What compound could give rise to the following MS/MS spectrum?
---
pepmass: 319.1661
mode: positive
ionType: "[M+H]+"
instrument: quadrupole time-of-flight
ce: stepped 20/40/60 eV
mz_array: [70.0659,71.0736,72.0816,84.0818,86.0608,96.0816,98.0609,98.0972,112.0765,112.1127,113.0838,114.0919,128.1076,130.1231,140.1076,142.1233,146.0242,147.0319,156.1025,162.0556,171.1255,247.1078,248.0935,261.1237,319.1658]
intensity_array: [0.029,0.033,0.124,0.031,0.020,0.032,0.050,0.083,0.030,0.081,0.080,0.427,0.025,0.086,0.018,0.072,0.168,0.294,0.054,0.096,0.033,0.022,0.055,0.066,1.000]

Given [M+H]+, one obtains M = 319.1661 - 1.0073 = 318.1588 Da.
Mass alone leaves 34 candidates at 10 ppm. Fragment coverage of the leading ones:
C17H22N2O4 +2.7 ppm, 80%
C11H23N6O3P +6.0 ppm, 64%
C10H19FN8O3 +7.6 ppm, 64%
C12H20F2N6O2 -8.7 ppm, 60%
The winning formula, C17H22N2O4, shows a +2.7 ppm deviation and RDBE 8.
Fragment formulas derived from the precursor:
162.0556 C9H8NO2+, loss of C8H15NO2
147.0319 C8H5NO2+, loss of C9H18NO2
146.0242 C8H4NO2+, loss of C9H19NO2
130.1231 C7H16NO+, loss of C10H7NO3
114.0919 C6H12NO+, loss of C11H11NO3
113.0838 C6H11NO+, loss of C11H12NO3
112.1127 C7H14N+, loss of C10H9NO4
98.0972 C6H12N+, loss of C11H11NO4
72.0816 C4H10N+, loss of C13H13NO4
Each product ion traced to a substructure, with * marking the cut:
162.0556 *COc1ccc(C#N)cc1OC
147.0319 *Oc1ccc(C#N)cc1OC
146.0242 *Oc1ccc(C#N)cc1OC
130.1231 *N1CC(C)(C)OCC1C
Identity: 3-methoxy-4-{2-oxo-2-[(5S)-2,2,5-trimethylmorpholin-4-yl]ethoxy}benzonitrile, C17H22N2O4, structure COc1cc(C#N)ccc1OCC(=O)N1CC(C)(C)OCC1C.
